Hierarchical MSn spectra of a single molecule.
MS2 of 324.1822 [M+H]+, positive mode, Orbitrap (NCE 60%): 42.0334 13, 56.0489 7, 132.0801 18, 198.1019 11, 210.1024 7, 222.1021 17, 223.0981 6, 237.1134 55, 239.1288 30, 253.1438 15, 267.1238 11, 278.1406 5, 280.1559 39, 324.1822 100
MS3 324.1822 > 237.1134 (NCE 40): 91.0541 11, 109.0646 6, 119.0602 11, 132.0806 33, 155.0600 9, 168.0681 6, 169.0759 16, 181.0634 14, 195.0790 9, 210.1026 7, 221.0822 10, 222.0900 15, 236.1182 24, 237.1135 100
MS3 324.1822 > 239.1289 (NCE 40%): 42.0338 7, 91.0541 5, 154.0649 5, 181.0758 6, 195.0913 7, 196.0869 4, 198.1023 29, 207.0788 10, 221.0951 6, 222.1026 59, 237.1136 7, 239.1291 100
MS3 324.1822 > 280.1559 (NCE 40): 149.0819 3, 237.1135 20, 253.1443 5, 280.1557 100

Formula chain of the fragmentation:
C18H22N5O+ -(C4H9NO)-> C14H13N4+
C18H22N5O+ -(C4H7NO)-> C14H15N4+
C18H22N5O+ -(C2H4O)-> C16H18N5+
FORMULA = C18H21N5O
SMILES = Cc1ccc(-n2nc3c(N4CCOCC4)nnc(C)c3c2C)cc1
